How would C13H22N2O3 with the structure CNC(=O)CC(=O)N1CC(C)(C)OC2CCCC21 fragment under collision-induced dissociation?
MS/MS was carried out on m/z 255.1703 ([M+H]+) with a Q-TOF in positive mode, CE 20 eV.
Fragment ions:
255.171:100 C13H23N2O3+
138.128:45 C9H16N+
237.161:39 C13H21N2O2+
156.139:36 C9H18NO+
171.114:14 C8H15N2O2+
182.118:11 C10H16NO2+
224.129:7 C12H18NO3+
206.118:7 C12H16NO2+
153.103:6 C8H13N2O+
183.116:3
85.065:2 C5H9O+
CCS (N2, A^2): 158.4
